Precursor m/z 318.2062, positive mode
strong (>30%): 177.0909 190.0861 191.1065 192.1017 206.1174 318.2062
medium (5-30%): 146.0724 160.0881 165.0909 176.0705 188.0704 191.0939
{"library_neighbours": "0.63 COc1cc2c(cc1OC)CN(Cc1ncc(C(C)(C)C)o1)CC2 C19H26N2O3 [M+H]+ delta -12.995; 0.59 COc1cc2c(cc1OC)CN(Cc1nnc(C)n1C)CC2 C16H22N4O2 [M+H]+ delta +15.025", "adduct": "[M+H]+", "candidate_formulas": "C17H29F2NS (+0.1 ppm), C19H27NO3 (-0.5 ppm), C16H28FNO4 (-4.1 ppm); 9 CHNOPSFCl formulas within 5 ppm", "formula": "C19H27NO3", "fragments": "206.1174 C12H16NO2+, 192.1017 C11H14NO2+, 191.1065 C12H15O2+, 190.0861 C11H12NO2+, 177.0909 C11H13O2+", "groups": "ketone; methoxy; tertiary amine; benzene ring", "smiles": "COc1cc2c(cc1OC)C1C(CC(C)C)C(=O)CCN1CC2", "instrument": "Orbitrap ID-X, MSn scans merged into one pseudo-MS2", "collision_energy": "merged NCE 20/40/45/60"}
